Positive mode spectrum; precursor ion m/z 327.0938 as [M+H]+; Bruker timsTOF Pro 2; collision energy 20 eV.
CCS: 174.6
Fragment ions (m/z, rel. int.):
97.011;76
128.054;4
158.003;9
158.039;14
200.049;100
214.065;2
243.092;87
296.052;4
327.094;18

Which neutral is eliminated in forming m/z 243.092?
C4H4S
Provide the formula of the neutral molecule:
C13H18N4O2S2
Molecular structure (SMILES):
CCCn1c(O)nnc1SCC(=O)N(C)Cc1cccs1
Molecule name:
2-[(5-hydroxy-4-propyl-4H-1,2,4-triazol-3-yl)sulfanyl]-N-methyl-N-[(thiophen-2-yl)methyl]acetamide
